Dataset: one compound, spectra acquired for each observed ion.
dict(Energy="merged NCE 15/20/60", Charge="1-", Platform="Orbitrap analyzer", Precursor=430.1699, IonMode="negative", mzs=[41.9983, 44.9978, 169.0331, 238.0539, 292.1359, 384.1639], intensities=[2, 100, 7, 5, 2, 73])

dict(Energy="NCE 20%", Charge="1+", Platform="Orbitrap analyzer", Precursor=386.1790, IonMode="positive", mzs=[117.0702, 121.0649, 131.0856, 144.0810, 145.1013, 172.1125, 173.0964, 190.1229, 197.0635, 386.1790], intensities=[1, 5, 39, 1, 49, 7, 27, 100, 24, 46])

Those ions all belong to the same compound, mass 385.1717 from 430.1699 as [M+HCOO]-, 385.1717 from 386.1790 as [M+H]+.
{"formula": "C22H27NO3S", "fragments": "from the [M+H]+ precursor, 197.0635 C10H13O2S+, 190.1229 C12H16NO+, 173.0964 C12H13O+, 145.1013 C11H13+, 131.0856 C10H11+", "smiles": "CCS(=O)(=O)c1ccc(C(C)NC(=O)C2(c3cccc(C)c3)CCC2)cc1"}
